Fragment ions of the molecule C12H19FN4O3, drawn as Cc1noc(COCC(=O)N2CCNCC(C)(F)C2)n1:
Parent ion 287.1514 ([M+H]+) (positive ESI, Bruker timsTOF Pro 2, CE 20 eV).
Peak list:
pk 86.0598 5,
pk 100.0407 5,
pk 113.0351 2,
pk 127.0520 3,
pk 155.0455 4,
pk 198.0880 100,
pk 267.1462 98,
pk 287.1521 15
